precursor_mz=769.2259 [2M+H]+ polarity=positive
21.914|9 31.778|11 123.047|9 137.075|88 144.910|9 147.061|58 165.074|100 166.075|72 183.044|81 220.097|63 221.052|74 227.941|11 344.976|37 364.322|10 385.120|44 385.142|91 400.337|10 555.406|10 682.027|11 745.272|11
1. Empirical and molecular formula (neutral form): C18H16F4N2O3
2. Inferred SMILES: O=C(NC1CCCOc2ccc(F)cc21)c1ccc(OCC(F)(F)F)nc1
3. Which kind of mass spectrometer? Bruker timsTOF Pro 2
4. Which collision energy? 60 eV
5. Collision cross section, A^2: 250.8
